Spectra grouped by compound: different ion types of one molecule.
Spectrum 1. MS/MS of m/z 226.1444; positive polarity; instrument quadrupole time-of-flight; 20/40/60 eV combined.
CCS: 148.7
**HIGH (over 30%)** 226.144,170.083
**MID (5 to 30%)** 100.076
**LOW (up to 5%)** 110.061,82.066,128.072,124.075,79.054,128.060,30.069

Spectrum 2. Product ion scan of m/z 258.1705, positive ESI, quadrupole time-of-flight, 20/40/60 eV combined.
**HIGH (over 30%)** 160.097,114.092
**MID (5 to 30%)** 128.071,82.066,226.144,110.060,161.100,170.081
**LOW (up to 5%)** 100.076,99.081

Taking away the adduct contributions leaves 257.1633 from 226.1444 as [M+H-CH3OH]+, 257.1632 from 258.1705 as [M+H]+.
formula: C13H23NO4
fragments: from the [M+H]+ precursor, 226.144 C12H20NO3+; 160.097 C7H14NO3+; 128.071 C6H10NO2+; 114.092 C6H12NO+; 82.066 C5H8N+
smiles: COCC1(C(=O)O)CCCN1C(=O)CC(C)(C)C
name: 1-(3,3-dimethylbutanoyl)-2-(methoxymethyl)pyrrolidine-2-carboxylic acid
